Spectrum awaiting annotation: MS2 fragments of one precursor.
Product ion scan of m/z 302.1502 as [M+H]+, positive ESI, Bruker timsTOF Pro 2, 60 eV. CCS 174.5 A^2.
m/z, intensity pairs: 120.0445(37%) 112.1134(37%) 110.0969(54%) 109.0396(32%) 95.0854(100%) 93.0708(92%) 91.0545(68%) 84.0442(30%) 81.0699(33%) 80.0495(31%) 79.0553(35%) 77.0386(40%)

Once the [M+H]+ adduct is accounted for, M = 302.1502 - 1.0073 = 301.1429 Da.
31 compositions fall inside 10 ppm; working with C16H19N3O3 (+0.9 ppm; RDBE 9).
Main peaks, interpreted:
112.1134 C7H14N+, loss of C9H6N2O3
110.0969 C7H12N+, loss of C9H8N2O3
109.0396 C5H5N2O+, loss of C11H15NO2
95.0854 C7H11+, loss of C9H9N3O3
93.0708 C7H9+, loss of C9H11N3O3
91.0545 C7H7+, loss of C9H13N3O3
81.0699 C6H9+, loss of C10H11N3O3
79.0553 C6H7+, loss of C10H13N3O3
77.0386 C6H5+, loss of C10H15N3O3
These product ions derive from O=C(CCc1nc(-c2ccoc2)no1)N1CCC(C2CC2)C1, molecular formula C16H19N3O3.
